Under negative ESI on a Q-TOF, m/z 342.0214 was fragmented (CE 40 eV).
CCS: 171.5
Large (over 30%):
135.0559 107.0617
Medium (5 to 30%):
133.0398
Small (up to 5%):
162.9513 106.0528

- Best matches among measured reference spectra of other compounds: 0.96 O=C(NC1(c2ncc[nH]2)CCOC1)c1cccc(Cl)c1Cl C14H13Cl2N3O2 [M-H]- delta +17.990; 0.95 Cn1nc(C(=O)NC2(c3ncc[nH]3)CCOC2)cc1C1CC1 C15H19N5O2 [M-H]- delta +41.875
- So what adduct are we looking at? [M-H]-
- Neutral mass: 343.0291
- What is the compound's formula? C14H12Cl2FN3O2
- Determine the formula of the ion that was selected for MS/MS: C14H11Cl2FN3O2-
- Give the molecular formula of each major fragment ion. 135.0559 C7H7N2O-; 133.0398 C7H5N2O-; 107.0617 C6H7N2-
- Key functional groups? amide; benzene ring; imidazole; aryl fluoride; aryl chloride
- Structure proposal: C1OCCC1(NC(=O)c1cc(F)c(Cl)cc1Cl)c1ncc[nH]1
